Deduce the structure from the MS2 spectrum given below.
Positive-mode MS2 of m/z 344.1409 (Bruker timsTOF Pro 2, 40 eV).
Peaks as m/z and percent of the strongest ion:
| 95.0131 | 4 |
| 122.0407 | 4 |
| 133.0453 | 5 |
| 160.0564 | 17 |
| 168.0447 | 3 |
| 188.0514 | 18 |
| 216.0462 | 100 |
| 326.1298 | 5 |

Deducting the [M+H]+ adduct from the precursor gives 344.1409 - 1.0073 = 343.1336 Da.
Accurate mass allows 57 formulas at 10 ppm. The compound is C18H18FN3O3 (+1.2 ppm, 11 rings plus double bonds).
MS2 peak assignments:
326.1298 C18H17FN3O2+, loss of water (H2O)
216.0462 C12H7FNO2+, loss of C6H12N2O
188.0514 C11H7FNO+, loss of C7H12N2O2
160.0564 C10H7FN+, loss of C8H12N2O3
Proposed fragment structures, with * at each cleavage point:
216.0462 *C(=O)c1ccc(Oc2ccccc2F)nc1
188.0514 *c1ccc(Oc2ccccc2F)nc1
Everything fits O=C1CCCC(CNC(=O)c2ccc(Oc3ccccc3F)nc2)N1, a C18H18FN3O3 molecule.
